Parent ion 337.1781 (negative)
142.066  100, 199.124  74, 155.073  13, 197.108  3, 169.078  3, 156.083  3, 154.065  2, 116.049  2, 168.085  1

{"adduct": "[M-H]-", "neutral_mass": "338.1855", "formula": "C18H22N6O", "fragments": "199.124 C13H15N2-; 155.073 C11H9N-; 142.066 C10H8N-", "groups": "urea; benzene ring; indole; piperidine", "smiles": "Cn1cnc(CNC(=O)N2CCC(c3c[nH]c4ccccc34)CC2)n1", "instrument": "Bruker timsTOF Pro 2", "collision_energy": "60 eV", "ccs": "176.0"}
